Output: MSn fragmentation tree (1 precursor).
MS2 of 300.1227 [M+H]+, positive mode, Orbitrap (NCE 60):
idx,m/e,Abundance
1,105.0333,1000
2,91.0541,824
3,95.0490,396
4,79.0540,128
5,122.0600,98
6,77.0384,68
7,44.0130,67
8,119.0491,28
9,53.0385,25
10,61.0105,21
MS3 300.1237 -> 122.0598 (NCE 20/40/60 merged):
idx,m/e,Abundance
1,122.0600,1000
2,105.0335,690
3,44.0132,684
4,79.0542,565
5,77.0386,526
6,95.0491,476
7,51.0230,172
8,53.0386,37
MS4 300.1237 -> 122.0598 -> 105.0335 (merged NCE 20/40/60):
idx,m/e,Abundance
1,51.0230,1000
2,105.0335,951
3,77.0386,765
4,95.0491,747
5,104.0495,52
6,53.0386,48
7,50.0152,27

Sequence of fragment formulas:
C17H18NO4+ -(C10H10O3)-> C7H8NO+ -(H3N)-> C7H5O+
Give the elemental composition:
C17H17NO4
Give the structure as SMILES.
COC(=O)C(O)C(NC(=O)c1ccccc1)c1ccccc1
